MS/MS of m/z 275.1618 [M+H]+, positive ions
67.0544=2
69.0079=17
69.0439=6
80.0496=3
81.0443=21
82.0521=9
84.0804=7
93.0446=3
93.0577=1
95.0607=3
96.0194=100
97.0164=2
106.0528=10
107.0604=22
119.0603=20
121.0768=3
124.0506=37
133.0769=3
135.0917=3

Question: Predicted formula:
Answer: C13H18N6O
Question: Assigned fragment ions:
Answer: 124.0506 C5H6N3O+; 107.0604 C6H7N2+; 96.0194 C3H2N3O+
Question: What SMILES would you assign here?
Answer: CCn1ncc(C(=O)N2CCCCC2c2ncc[nH]2)n1
Question: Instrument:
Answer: Bruker timsTOF Pro 2
Question: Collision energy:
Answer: 60 eV
Question: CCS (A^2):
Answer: 164.9
